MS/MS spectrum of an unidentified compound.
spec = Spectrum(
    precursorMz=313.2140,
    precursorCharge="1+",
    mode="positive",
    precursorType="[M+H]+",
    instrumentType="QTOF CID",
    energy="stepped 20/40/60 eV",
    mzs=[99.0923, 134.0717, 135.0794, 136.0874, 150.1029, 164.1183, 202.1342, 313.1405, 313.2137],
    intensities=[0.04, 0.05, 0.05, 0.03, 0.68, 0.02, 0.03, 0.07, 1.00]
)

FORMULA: C17H24N6
NAME: 2-methyl-4-[3-(4-methyl-4H-1,2,4-triazol-3-yl)piperidin-1-yl]-5,6,7,8-tetrahydroquinazoline
SMILES: Cc1nc2c(c(N3CCCC(c4nncn4C)C3)n1)CCCC2
